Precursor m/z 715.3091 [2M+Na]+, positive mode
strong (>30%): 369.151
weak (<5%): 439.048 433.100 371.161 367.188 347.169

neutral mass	346.1605
formula	C18H20F2N4O
instrument	Bruker timsTOF Pro 2
collision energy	60 eV
ccs	251.1
